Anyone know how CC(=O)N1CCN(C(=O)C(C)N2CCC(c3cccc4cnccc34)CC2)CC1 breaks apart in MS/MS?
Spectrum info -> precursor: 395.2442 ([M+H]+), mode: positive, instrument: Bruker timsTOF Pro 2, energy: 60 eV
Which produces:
strong (>30%): 84.0812 [C5H10N+] 154.0657 [C11H8N+] 182.0969 [C13H12N+] 239.1551 [C16H19N2+]
medium (5-30%): 155.0858 [C12H11+] 167.0732 [C12H9N+] 180.0809 [C13H10N+] 181.0885 [C13H11N+]
